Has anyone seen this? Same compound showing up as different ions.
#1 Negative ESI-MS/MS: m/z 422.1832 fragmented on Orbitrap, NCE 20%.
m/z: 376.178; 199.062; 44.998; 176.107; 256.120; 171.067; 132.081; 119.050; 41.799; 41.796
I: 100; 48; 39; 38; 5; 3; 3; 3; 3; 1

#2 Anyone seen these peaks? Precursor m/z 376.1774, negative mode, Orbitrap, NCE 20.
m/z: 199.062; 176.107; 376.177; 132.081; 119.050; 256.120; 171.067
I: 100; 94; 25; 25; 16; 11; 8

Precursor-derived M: 377.1850 from 422.1832 as [M+HCOO]-, 377.1847 from 376.1774 as [M-H]-.
- Elemental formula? C21H23N5O2
- What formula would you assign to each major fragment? from the [M-H]- precursor, 256.120 C13H14N5O-, 199.062 C10H7N4O-, 176.107 C11H14NO-, 132.081 C9H10N-, 119.050 C8H7O-
- Structure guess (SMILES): CC1CN(C(=O)NCc2ccc(-n3ccnc3)nc2)CC(c2ccccc2)O1
